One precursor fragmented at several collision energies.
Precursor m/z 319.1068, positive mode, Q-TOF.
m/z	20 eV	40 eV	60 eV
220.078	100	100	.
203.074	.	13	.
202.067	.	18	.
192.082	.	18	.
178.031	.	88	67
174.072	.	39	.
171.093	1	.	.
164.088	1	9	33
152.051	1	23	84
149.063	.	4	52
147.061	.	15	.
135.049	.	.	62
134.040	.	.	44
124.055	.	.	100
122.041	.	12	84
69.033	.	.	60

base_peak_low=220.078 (C12H11FNO2+); base_peak_high=124.055 (C7H7FN+)
adduct	[M+H]+
fragments	220.078 C12H11FNO2+, 203.074 C12H10FNO+, 192.082 C11H11FNO+, 178.031 C9H5FNO2+, 152.051 C8H7FNO+, 149.063 C9H8FN+, 134.040 C8H5FN+, 124.055 C7H7FN+
formula	C14H14F4N2O2
smiles	Cc1c(F)cc(C(=O)NCC(F)(F)F)cc1NC(=O)C1CC1
